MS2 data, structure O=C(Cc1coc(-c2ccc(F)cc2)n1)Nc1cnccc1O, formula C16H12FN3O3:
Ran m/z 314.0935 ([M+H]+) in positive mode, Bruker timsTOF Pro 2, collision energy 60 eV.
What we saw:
strong (>30%): 111.0564
medium (5-30%): 121.0458 101.0395 123.0252 94.0296
weak (<5%): 137.0353 95.0304 122.0447 82.0287 84.0448
CCS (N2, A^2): 172.0
